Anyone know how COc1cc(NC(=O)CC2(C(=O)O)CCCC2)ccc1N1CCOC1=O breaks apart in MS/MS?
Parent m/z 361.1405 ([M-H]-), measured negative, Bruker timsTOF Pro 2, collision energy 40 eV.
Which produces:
HIGH: m/z 207.0775 [C10H11N2O3-]
MID: m/z 109.0653 [C7H9O-] 161.0722 [C9H9N2O-] 148.0642 [C8H8N2O-] 153.0557 [C8H9O3-] 243.1139 [C14H15N2O2-] 133.0404 [C7H5N2O-] 107.0582 131.0611 [C8H7N2-] 317.1502 [C17H21N2O4-] 175.0512 [C9H7N2O2-] 192.0537 146.0480 135.0561 [C7H7N2O-] 105.0456 [C6H5N2-]
LOW: m/z 219.0409 [C10H7N2O4-]
Collision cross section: 194.8
